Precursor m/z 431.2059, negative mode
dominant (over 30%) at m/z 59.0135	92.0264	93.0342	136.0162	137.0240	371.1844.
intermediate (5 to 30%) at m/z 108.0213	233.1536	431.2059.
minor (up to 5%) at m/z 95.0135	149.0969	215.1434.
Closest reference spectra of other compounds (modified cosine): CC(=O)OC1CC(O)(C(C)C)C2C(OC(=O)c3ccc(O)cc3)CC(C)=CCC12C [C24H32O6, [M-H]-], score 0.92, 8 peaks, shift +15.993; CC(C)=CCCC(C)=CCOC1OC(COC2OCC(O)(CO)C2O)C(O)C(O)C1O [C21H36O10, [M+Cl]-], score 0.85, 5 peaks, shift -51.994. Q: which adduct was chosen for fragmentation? [M-H]-. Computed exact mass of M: 432.2148. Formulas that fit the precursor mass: C20H28N6O5 (+2.4 ppm), C24H32O7 (-3.8 ppm), C16H34ClFN4O6 (-4.4 ppm); 65 CHNOPSFCl formulas within 5 ppm. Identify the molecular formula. C24H32O7. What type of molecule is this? Benzoic acids and derivatives. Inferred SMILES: CC(=O)OC1CC(O)(C(C)C)C2C(OC(=O)c3ccc(O)cc3)CC3(C)OC3CC12C. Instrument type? Orbitrap ID-X. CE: NCE 45%.
